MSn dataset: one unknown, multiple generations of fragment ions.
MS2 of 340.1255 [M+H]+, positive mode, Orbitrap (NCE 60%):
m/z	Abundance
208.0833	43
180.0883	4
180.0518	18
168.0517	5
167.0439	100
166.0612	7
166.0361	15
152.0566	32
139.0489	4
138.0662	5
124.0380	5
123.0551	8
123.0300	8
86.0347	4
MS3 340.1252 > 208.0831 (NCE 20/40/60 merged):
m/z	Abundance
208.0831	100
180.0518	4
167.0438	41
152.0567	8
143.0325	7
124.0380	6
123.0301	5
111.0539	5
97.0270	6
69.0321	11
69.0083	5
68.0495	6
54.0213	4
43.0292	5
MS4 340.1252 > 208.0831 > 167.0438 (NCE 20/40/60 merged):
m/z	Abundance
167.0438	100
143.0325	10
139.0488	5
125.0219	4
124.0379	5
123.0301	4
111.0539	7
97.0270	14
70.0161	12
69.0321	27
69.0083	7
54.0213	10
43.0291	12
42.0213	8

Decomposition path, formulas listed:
C13H18N5O6+ -(C5H8O4)-> C8H10N5O2+ -(C3H5)-> C5H5N5O2+
Suggest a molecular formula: C13H17N5O6. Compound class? Nucleosides, nucleotides, and analogues / Purine nucleosides. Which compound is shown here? 2-amino-9-[(2R,3R,4S,5R)-3,4-dihydroxy-5-(hydroxymethyl)oxolan-2-yl]-6-hydroxy-7-prop-2-enylpurin-8-one. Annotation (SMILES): C=CCn1c(=O)n(C2OC(CO)C(O)C2O)c2[nH]c(N)nc(=O)c21.
